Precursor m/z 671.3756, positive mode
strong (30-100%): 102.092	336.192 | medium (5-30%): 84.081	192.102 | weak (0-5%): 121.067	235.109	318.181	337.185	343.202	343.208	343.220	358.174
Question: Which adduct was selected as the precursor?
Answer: [2M+H]+
Question: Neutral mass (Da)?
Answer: 335.1845
Question: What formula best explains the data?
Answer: C17H25N3O4
Question: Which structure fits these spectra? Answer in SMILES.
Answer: c1(OCC(=O)N(C)C)cccc(CNC(=O)N2CCC(C)(O)C2)c1
Question: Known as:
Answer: N-({3-[(dimethylcarbamoyl)methoxy]phenyl}methyl)-3-hydroxy-3-methylpyrrolidine-1-carboxamide
Question: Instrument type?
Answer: Bruker timsTOF Pro 2
Question: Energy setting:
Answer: 20/40/60 eV combined
Question: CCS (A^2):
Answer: 248.8
